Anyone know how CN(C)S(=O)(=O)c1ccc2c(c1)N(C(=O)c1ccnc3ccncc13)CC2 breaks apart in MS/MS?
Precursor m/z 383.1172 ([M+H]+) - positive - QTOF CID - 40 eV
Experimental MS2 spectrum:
strong (>30%): 247.0872
medium (5-30%): 157.0402 274.0978 275.1052 129.0450 383.1176 159.0556 130.0528
